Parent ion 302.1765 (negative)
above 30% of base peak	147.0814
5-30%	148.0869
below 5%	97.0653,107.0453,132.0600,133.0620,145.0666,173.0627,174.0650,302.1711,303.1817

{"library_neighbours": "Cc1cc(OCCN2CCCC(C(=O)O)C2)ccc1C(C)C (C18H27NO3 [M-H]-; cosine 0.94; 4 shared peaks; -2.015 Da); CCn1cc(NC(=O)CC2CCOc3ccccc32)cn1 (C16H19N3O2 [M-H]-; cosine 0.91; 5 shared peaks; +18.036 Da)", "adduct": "[M-H]-", "formula": "C18H25NO3", "precursor_ion": "C18H24NO3-", "fragments": "173.0627 C11H9O2-; 147.0814 C10H11O-", "smiles": "O=C(CC1CCOc2ccccc21)NCC1(O)CCCCC1", "instrument": "Bruker timsTOF Pro 2", "collision_energy": "40 eV", "ccs": "171.1"}
